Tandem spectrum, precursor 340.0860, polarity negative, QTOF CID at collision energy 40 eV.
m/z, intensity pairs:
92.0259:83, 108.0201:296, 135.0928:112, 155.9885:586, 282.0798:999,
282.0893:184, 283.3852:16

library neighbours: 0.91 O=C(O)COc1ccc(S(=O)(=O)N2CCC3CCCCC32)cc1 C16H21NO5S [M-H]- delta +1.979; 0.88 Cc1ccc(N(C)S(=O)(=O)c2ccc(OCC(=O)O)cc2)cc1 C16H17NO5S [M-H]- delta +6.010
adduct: [M-H]-
candidate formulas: C15H19NO6S (-0.1 ppm), C11H21ClF4NO2P (-0.5 ppm), C16H12F5N3 (-5.5 ppm), C11H12F5N5O2 (+6.3 ppm); 78 CHNOPSFCl formulas within 10 ppm
formula: C15H19NO6S
fragments: 282.0798 C13H16NO4S-, 155.9885 C6H4O3S-, 92.0259 C6H4O-
smiles: N1(S(=O)(=O)c2ccc(OCC(=O)O)cc2)CCOCC2(CC2)C1
